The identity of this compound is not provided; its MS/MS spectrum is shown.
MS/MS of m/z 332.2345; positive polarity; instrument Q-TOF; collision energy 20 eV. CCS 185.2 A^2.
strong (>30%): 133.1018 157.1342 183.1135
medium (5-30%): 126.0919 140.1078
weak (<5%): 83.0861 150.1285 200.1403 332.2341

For [M+H]+ the neutral molecule weighs 332.2345 - 1.0073 = 331.2272.
How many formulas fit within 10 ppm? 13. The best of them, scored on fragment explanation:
C16H30FN3O3 +0.3 ppm, 79%
C19H29N3O2 +3.8 ppm, 100%
C16H33N3O2S -6.4 ppm, 79%
C24H29N -8.4 ppm, 23%
C12H26FN9O +8.4 ppm, 55%
Top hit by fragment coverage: C19H29N3O2 [+3.8 ppm, RDBE 7]
Interpretation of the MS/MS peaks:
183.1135 C9H15N2O2+, loss of C10H15N
157.1342 C8H17N2O+, loss of C11H13NO
140.1078 C8H14NO+, loss of C11H16N2O
133.1018 C10H13+, loss of C9H17N3O2
126.0919 C7H12NO+, loss of C12H18N2O
Fragment-to-structure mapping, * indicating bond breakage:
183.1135 *C(=O)NC1CCC(C(=O)NC)CC1
157.1342 *NC1CCC(C(=O)NC)CC1
140.1078 *C1CCC(C(=O)NC)CC1
133.1018 *C(C)c1cc(C)cc(C)c1
Record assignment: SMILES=CNC(=O)C1CCC(NC(=O)NC(C)c2cc(C)cc(C)c2)CC1; formula=C19H29N3O2
